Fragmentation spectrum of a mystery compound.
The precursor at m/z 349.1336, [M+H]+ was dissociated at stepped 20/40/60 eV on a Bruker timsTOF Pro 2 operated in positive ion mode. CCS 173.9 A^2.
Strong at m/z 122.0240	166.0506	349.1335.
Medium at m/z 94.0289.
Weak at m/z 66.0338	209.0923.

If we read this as [M+H]+, the neutral should be 349.1336 - 1.0073 = 348.1263 Da.
Accurate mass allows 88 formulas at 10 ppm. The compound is C16H20N4O3S (+2.0 ppm, 9 rings plus double bonds).
Fragments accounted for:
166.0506 C8H8NO3+, loss of C8H13N3S
122.0240 C6H4NO2+, loss of C10H17N3OS
94.0289 C5H4NO+, loss of C11H17N3O2S
Substructures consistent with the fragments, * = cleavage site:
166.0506 *C(=O)c1cccnc1OCCO
122.0240 *Oc1ncccc1C(*)=O
94.0289 *Oc1ncccc1*
The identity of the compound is Cc1csc(N2CCN(C(=O)c3cccnc3OCCO)CC2)n1, formula C16H20N4O3S.
